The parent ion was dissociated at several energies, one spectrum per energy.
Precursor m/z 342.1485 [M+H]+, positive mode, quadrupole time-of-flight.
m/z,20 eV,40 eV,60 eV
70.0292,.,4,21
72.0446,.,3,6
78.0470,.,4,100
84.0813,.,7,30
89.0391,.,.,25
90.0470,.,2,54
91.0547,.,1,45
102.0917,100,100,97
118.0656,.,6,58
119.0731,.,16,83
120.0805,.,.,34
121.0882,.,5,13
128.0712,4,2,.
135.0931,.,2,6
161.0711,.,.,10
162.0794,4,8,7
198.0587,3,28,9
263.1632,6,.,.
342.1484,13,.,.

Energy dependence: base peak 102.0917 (C5H12NO+) at low CE -> 78.0470 (C6H6+) at high CE.
For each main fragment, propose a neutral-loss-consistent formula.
198.0587 C9H12NO2S+, 121.0882 C8H11N+, 120.0805 C8H10N+, 119.0731 C8H9N+, 118.0656 C8H8N+, 102.0917 C5H12NO+, 91.0547 C7H7+, 90.0470 C7H6+
Which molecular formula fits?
C15H23N3O4S
Inferred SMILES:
CC1COCCN1C(=O)NCc1cccc(N(C)S(C)(=O)=O)c1
